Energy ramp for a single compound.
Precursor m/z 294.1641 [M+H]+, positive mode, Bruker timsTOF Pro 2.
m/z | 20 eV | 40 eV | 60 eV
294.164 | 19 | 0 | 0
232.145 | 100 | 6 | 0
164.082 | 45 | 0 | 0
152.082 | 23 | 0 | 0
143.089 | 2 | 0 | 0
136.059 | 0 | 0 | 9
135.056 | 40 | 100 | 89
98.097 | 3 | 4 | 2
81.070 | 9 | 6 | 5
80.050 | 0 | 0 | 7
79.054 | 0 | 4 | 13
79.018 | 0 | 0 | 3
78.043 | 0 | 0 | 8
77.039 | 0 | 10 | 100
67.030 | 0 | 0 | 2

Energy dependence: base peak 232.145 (C13H18N3O+) at low CE -> 77.039 (C6H5+) at high CE.
1. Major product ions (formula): 232.145 C13H18N3O+, 164.082 C8H10N3O+, 152.082 C7H10N3O+, 135.056 C7H7N2O+, 79.054 C6H7+, 77.039 C6H5+
2. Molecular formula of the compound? C15H23N3OS
3. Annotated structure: n1[nH]c(C2CC2)cc1C(=O)N1CCCCC(SCC)C1
